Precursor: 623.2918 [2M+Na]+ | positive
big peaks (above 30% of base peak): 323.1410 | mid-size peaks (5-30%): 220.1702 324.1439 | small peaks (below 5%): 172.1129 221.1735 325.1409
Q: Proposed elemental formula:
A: C14H24N2O3S
Q: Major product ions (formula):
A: 220.1702 C14H22NO+
Q: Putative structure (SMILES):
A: NS(=O)(=O)CC1CCCN1C(=O)CC1CC2CCC1C2
Q: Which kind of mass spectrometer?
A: Bruker timsTOF Pro 2
Q: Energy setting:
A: 60 eV
Q: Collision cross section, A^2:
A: 242.9
